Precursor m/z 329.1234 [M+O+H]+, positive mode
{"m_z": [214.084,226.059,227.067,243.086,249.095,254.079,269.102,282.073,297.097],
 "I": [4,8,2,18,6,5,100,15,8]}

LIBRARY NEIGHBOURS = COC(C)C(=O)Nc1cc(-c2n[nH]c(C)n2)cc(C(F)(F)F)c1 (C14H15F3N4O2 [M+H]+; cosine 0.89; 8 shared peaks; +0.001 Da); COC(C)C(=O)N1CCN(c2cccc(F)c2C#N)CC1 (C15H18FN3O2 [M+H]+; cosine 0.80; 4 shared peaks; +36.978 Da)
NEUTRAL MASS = 312.1222
CANDIDATE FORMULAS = C16H16N4O3 (-3.3 ppm), C15H21ClN2O3 (-9.2 ppm), C7H12F4N10 (+9.5 ppm); 43 CHNOPSFCl formulas within 10 ppm
FORMULA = C16H16N4O3
FRAGMENTS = 297.097 C15H13N4O3+, 269.102 C14H13N4O2+, 243.086 C12H11N4O2+
SMILES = O=C(Nc1cccc(N2CCCCC2=O)c1)c1ccc(=O)[nH]n1
NAME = 6-oxo-N-[3-(2-oxopiperidin-1-yl)phenyl]-1,6-dihydropyridazine-3-carboxamide
INSTRUMENT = Bruker timsTOF Pro 2
COLLISION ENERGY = 40 eV
CCS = 182.3
